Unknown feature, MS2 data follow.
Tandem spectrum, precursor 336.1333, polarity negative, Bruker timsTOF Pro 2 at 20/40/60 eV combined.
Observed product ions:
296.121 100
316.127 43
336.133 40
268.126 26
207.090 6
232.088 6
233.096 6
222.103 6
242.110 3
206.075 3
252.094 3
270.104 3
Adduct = [M-H]-
Precursor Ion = C17H17F3N3O-
Neutral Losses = FH (hydrogen fluoride) to 316.127
Formula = C17H18F3N3O
Rdbe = 9
Smiles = Cc1cc(C)n(-c2ccc(NC(=O)C3(C)CC(F)(F)C3)cc2F)n1
Name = N-[4-(3,5-dimethyl-1H-pyrazol-1-yl)-3-fluorophenyl]-3,3-difluoro-1-methylcyclobutane-1-carboxamide
